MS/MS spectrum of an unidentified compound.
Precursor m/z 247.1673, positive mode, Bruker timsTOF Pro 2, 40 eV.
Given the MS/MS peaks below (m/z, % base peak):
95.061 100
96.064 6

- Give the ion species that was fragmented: [M+H]+
- Monoisotopic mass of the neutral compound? 246.1593
- Which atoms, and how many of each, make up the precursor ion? C12H19N6+
- Identify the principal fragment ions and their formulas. 95.061 C5H7N2+
- Ion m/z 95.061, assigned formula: C5H7N2+
- m/z 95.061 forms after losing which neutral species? C7H12N4
- What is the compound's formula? C12H18N6
- What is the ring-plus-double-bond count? 7
- Present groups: tertiary amine; pyrrolidine; pyrazole
- Proposed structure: Cn1cc(Cn2cc(CN3CCCC3)nn2)cn1
